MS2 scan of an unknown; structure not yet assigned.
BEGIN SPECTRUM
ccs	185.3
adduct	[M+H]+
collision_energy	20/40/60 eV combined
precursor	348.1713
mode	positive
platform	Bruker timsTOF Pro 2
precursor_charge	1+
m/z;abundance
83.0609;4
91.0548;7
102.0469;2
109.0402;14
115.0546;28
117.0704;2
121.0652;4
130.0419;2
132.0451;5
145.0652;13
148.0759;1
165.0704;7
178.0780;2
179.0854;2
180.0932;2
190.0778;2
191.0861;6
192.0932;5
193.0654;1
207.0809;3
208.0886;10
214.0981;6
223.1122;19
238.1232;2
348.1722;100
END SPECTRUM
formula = C21H21N3O2
smiles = COc1ccc2c(c1)CN(C(=O)c1ccnn1C)C(c1ccccc1)C2
